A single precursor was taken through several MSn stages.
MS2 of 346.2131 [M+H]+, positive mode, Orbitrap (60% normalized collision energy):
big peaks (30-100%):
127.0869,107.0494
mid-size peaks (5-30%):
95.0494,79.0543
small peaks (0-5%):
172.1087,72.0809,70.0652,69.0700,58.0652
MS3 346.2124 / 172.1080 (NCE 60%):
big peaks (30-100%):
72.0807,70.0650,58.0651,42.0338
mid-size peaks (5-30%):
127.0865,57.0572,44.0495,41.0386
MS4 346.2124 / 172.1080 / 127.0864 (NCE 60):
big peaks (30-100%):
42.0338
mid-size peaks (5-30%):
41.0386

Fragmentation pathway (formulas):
C19H28N3O3+, minus C12H14O gives C7H14N3O2+, minus CH3NO gives C6H11N2O+
What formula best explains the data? C19H27N3O3. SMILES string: CC1CN(C(=O)NCc2ccccc2OC2CCCC2)CC(=O)N1C.
